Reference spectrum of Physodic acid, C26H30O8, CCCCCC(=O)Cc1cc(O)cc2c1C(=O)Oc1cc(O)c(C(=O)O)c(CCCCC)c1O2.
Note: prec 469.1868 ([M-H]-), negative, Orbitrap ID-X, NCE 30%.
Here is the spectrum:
59.014; 0.03 | 133.102; 0.03 = C10H13- | 246.089; 0.04 = C14H14O4- | 247.097; 0.12 = C14H15O4- | 283.133; 0.18 = C18H19O3- | 310.119; 0.12 = C19H18O4- | 324.135; 0.06 = C20H20O4- | 327.122; 0.06 = C19H19O5- | 357.205; 0.10 | 380.197; 0.03 = C24H28O4- | 381.205; 0.87 = C24H29O4- | 383.184; 0.68 = C23H27O5- | 407.185; 0.06 = C25H27O5- | 425.195; 1.00 = C25H29O6- | 451.174; 0.22 = C26H27O7- | 469.185; 0.08 = C26H29O8-
